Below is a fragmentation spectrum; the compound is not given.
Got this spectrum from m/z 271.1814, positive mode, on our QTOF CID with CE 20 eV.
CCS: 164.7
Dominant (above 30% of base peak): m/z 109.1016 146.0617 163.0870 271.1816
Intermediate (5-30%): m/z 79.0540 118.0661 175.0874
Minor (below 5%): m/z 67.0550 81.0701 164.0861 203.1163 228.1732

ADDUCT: [M+H-H2O]+
NEUTRAL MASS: 288.1838
PRECURSOR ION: C17H23N2O+
FRAGMENTS: 175.0874 C10H11N2O+; 163.0870 C9H11N2O+; 146.0617 C9H8NO+; 118.0661 C8H8N+; 109.1016 C8H13+
FORMULA: C17H24N2O2
RDBE: 7
GROUPS: amide, alcohol, pyridine
SMILES: CC(C)C(O)C1(CNC(=O)c2cccnc2C2CC2)CC1
